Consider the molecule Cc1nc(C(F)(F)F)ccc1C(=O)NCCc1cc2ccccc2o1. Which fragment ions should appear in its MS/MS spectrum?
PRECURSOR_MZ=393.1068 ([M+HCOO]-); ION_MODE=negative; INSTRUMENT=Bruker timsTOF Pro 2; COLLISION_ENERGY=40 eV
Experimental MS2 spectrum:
130.0403, 4; 131.0494, 59; 160.0371, 100; 185.0327, 4; 185.0353, 5; 204.0461, 4; 204.0531, 3; 347.1073, 4
